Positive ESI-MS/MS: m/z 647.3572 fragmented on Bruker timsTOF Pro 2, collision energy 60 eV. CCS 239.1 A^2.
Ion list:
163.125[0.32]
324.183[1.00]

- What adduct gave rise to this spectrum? [2M+H]+
- Neutral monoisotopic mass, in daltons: 323.1746
- For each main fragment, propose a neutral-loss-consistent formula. 324.183 C18H22N5O+
- Candidate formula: C18H21N5O
- Predicted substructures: benzene ring, piperidine, imidazole, pyrimidine
- Proposed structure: Cn1ccnc1CC1CCN(c2nc3ccccc3c(=O)[nH]2)CC1
